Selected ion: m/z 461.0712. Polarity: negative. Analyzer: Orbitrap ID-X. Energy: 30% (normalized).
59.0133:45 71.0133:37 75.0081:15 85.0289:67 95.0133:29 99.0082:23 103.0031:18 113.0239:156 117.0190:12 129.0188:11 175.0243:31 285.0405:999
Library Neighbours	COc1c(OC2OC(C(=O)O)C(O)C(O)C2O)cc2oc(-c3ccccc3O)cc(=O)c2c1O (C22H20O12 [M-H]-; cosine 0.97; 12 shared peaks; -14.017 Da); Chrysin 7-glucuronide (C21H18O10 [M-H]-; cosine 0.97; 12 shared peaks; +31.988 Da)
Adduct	[M-H]-
Neutral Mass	462.0798
Candidate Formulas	C21H18O12 (-2.9 ppm), C13H19ClF4N8S2 (-3.0 ppm), C16H15ClF4N8S (+4.3 ppm), C10H20ClF4N6O6P (-4.7 ppm); 211 CHNOPSFCl formulas within 5 ppm
Formula	C21H18O12
Class	Phenylpropanoids and polyketides / Flavonoids
Np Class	Shikimates and Phenylpropanoids > Flavonoids
Smiles	C(=O)(O)C1OC(Oc2c(-c3ccc(O)cc3)oc3cc(O)cc(O)c3c2=O)C(O)C(O)C1O
Name	Kaempferol 3-O-glucuronide
Reported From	Centella asiatica, Phaseolus vulgaris and others
